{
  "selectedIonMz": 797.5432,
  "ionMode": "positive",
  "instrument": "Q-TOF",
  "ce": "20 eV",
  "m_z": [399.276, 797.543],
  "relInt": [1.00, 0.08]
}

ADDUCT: [2M+H]+
FORMULA: C23H34N4O2
PRECURSOR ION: C46H69N8O4+
RDBE: 9
